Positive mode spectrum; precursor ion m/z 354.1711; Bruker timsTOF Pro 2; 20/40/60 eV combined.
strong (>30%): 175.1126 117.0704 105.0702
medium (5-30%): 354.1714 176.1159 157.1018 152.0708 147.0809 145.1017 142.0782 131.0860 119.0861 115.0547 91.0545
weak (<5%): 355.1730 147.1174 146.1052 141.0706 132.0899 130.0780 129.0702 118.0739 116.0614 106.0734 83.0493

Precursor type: [M+H]+
Give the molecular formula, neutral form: C21H23NO4
Q: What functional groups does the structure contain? amide; benzene ring
Enter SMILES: Cc1ccc(C2(C(=O)Nc3cccc4c3OCCO4)CCOCC2)cc1
Name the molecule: N-(2,3-dihydro-1,4-benzodioxin-5-yl)-4-(4-methylphenyl)oxane-4-carboxamide
